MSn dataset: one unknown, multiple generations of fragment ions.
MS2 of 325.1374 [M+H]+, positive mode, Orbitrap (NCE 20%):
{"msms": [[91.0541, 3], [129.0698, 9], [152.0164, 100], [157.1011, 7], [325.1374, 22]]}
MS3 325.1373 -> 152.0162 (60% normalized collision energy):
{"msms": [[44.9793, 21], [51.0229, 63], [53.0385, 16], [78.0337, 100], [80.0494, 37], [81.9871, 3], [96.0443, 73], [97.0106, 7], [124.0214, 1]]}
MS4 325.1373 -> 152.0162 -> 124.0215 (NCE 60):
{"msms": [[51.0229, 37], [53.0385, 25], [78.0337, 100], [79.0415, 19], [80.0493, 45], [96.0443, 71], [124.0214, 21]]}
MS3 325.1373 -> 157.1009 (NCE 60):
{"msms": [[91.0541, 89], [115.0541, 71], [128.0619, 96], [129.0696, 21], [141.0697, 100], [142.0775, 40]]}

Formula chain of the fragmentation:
C19H21N2OS+ -(C12H15N)-> C7H6NOS+ -(CO)-> C6H6NS+
C19H21N2OS+ -(C7H8N2OS)-> C12H13+
Question: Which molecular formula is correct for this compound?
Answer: C19H20N2OS
Question: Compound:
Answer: 2-[2-(methylsulfanyl)pyridine-3-carbonyl]-6-phenyl-2-azaspiro[3.3]heptane
Question: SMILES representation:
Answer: CSc1ncccc1C(=O)N1CC2(CC(c3ccccc3)C2)C1
